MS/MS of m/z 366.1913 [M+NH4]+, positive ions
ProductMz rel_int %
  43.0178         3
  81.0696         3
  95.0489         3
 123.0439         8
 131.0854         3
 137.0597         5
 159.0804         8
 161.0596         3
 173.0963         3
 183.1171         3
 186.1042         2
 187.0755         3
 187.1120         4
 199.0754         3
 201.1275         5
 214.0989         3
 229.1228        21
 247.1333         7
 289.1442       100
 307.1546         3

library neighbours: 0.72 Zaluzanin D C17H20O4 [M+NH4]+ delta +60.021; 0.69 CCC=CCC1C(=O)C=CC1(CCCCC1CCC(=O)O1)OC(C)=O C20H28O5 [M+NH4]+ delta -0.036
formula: C19H24O6
fragments: 289.1442 C17H21O4+; 229.1228 C15H17O2+; 123.0439 C7H7O2+
class: Lipids and lipid-like molecules > Prenol lipids > Sesquiterpenoids
smiles: CC(=O)OC1CCC(C)C2(C)C(OC(C)=O)c3c(C)coc3C(=O)C12
instrument: Orbitrap ID-X
collision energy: merged NCE 20/60
